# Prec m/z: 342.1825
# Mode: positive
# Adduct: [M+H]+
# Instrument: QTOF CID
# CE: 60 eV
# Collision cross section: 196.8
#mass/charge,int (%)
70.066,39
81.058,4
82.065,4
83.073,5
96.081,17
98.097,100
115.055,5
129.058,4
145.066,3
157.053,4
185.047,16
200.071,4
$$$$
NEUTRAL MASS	341.1739
FORMULA	C19H23N3O3
GROUPS	amide; methoxy; tertiary amine; benzene ring; pyridine; piperidine
SMILES	COc1cccc(Oc2ccc(C(=O)NC3CCCN(C)C3)nc2)c1
NAME	5-(3-methoxyphenoxy)-N-(1-methylpiperidin-3-yl)pyridine-2-carboxamide
